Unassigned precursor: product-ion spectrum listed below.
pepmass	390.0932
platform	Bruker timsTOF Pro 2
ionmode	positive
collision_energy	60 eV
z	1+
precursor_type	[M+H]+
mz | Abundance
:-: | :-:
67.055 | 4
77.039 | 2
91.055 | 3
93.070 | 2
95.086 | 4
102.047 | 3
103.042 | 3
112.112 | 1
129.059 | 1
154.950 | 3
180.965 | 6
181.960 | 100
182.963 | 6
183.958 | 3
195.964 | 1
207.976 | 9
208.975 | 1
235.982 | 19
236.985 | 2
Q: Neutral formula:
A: C17H20BrN5O
Q: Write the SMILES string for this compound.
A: O=C(NCc1nc(-c2ccc(Br)cc2)n[nH]1)N1CC(CC2CC2)C1
